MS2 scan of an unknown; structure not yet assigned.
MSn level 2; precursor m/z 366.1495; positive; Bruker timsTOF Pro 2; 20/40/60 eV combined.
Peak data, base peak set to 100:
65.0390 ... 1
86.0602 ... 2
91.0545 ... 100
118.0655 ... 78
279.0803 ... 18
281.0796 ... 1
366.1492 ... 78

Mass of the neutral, [M+H]+ basis: 366.1495 - 1.0073 = 365.1422 Da
Only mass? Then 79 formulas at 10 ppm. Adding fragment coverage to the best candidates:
C18H19N7S -0.1 ppm, 99%
C25H19NO2 +1.8 ppm, 99%
C17H23N3O4S +3.6 ppm, 99%
C20H20ClN5 +4.1 ppm, 99%
Fragments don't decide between C17H23N3O4S and C18H19N7S here. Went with C17H23N3O4S (+3.6 ppm, RDBE 8).
Explained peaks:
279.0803 C13H15N2O3S+, loss of morpholine (C4H9NO)
118.0655 C8H8N+, loss of C9H16N2O4S
91.0545 C7H7+, loss of C10H17N3O4S; benzyl/tropylium
Substructures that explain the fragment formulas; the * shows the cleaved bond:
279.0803 *Cc1ccc(CNS(=O)(=O)c2c(C)noc2C)cc1
118.0655 *Cc1ccc(CN*)cc1
The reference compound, C(c1ccc(CNS(=O)(=O)c2c(C)noc2C)cc1)N1CCOCC1, has the formula C17H23N3O4S.
